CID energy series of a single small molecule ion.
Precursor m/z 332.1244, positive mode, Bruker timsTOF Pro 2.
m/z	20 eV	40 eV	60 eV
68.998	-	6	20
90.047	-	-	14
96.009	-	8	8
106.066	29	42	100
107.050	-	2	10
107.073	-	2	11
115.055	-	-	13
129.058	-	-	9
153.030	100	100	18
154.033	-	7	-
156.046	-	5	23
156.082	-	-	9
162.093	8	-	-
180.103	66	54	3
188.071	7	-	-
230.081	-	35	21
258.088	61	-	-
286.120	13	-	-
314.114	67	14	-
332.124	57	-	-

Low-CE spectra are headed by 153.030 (C6H5N2O3+); high-CE spectra are headed by 106.066 (C7H8N+).
- Which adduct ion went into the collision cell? [M+H]+
- What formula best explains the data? C16H17N3O5
- Structure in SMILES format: CC(Cc1ccc(NC(=O)c2c[nH]c(=O)n(C)c2=O)cc1)C(=O)O
